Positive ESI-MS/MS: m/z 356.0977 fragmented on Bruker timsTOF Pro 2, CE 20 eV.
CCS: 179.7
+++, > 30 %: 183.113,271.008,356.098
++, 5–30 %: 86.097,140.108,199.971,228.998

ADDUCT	[M+H]+
NEUTRAL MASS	355.0895
FORMULA	C15H22BrN3O2
PRECURSOR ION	C15H23BrN3O2+
NEUTRAL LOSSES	C5H11N (piperidine) to 271.008
NAME	4-bromo-1-ethyl-N-[3-oxo-3-(piperidin-1-yl)propyl]-1H-pyrrole-2-carboxamide
SMILES	CCn1cc(Br)cc1C(=O)NCCC(=O)N1CCCCC1
